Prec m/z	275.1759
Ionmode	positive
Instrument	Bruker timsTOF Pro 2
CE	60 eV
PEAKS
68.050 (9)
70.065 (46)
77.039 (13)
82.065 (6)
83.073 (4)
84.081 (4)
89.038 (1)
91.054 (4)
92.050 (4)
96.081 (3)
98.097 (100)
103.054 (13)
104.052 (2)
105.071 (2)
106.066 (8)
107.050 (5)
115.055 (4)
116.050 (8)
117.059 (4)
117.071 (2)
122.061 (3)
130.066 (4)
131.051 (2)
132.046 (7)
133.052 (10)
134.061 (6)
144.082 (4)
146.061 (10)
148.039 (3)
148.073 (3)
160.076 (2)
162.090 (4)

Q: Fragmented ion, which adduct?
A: [M+H]+
Q: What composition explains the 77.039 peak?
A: C6H5+
Q: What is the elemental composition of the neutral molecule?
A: C16H22N2O2
Q: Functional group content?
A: amide, phenol, tertiary amine, benzene ring
Q: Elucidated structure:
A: c12cccc(O)c1N(C(=O)CN(CC)C1CC1)CCC2
